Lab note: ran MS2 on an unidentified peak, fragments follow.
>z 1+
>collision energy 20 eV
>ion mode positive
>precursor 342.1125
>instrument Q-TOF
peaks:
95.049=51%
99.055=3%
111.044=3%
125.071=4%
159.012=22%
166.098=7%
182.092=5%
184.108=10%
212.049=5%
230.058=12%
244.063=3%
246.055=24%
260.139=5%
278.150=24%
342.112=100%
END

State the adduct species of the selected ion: [M+H]+. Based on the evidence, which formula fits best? C14H19N3O5S. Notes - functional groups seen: sulfonamide, morpholine, furan. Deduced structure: CCc1nnc(C2CN(S(=O)(=O)c3cc(C)oc3C)CCO2)o1. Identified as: 4-[(2,5-dimethylfuran-3-yl)sulfonyl]-2-(5-ethyl-1,3,4-oxadiazol-2-yl)morpholine.
